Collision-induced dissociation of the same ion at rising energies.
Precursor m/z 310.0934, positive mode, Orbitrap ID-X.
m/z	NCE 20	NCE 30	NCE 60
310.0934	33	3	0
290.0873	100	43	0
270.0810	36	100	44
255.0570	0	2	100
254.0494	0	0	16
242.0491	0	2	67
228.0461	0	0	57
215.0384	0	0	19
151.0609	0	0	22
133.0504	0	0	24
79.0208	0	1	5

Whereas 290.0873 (C13H13FN5S+) is the most intense fragment under gentle conditions, 255.0570 (C12H9N5S+) prevails under harsh ones.
1. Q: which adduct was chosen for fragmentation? [M+H]+
2. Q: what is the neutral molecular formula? C13H13F2N5S
3. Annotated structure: CCc1cc2c(Nc3cnn(C)c3C(F)F)ncnc2s1
4. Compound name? 5-(difluoromethyl)-N-{6-ethylthieno[2,3-d]pyrimidin-4-yl}-1-methyl-1H-pyrazol-4-amine
